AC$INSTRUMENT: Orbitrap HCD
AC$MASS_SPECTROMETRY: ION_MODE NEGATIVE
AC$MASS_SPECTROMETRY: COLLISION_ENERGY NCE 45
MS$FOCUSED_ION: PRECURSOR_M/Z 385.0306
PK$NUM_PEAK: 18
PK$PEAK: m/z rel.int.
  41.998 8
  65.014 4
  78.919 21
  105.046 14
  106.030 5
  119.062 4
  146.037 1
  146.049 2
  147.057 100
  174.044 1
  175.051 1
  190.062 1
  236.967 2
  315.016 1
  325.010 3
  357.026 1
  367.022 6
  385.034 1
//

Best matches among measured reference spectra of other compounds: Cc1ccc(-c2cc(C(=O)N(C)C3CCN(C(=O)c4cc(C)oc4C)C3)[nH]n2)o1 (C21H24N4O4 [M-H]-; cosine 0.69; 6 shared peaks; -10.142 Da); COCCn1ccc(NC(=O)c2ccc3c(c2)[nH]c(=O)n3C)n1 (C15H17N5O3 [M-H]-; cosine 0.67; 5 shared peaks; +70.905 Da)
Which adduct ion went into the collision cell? [M-H]-
Chemical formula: C17H15BrN4O2
Peak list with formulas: 367.022 C17H12BrN4O-; 147.057 C8H7N2O-; 105.046 C6H5N2-; 78.919 Br-; 41.998 CNO-
What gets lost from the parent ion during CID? H2O (water) to 367.022
Assigned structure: c1cc(Br)ccc1C(C)=NNC(=O)c1cc(-c2ccc(C)o2)[nH]n1
